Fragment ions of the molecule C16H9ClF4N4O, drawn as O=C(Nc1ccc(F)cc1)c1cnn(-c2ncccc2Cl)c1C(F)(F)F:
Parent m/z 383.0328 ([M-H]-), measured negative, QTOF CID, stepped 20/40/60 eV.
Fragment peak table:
HIGH, >30%: 127.0066; 205.9926 [C9H2ClFN3-]; 210.0283 [C9H3F3N3-]; 246.0049 [C9H4ClF3N3-]; 271.9841 [C10H2ClF3N3O-]. MID, 5-30%: 91.0295; 140.0253 [C8H2N3-]; 170.0157; 176.0024 [C8H3ClN3-]; 190.0219 [C9H2F2N3-]; 221.0290; 225.9988 [C9H3ClF2N3-]; 236.0080 [C10HF3N3O-]; 238.0235 [C10H3F3N3O-]; 383.0324 [C16H8ClF4N4O-]. LOW, <5%: 150.0082; 347.0563 [C16H7F4N4O-].
CCS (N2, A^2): 193.1
